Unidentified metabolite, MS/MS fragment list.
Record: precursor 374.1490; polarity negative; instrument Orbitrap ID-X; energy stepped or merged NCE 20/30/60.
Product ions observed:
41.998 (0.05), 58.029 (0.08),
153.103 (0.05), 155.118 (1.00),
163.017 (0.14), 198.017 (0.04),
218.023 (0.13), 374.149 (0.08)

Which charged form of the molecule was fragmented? [M-H]-. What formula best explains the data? C17H21F4N3O2. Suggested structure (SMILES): CC(=O)NCC1CCN(C(=O)NCc2ccc(F)cc2C(F)(F)F)CC1.
